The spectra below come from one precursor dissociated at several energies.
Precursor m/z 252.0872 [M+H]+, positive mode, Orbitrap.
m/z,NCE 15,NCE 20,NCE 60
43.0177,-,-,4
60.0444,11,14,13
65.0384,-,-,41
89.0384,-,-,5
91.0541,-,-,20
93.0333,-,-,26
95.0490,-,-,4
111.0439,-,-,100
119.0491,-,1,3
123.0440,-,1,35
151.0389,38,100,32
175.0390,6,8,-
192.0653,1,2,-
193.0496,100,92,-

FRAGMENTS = 193.0496 C10H9O4+; 151.0389 C8H7O3+; 123.0440 C7H7O2+; 93.0333 C6H5O+; 91.0541 C7H7+; 65.0384 C5H5+; 60.0444 C2H6NO+
FORMULA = C12H13NO5
SMILES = O=C(C)NC(CC(=O)O)c1ccc2c(c1)OCO2
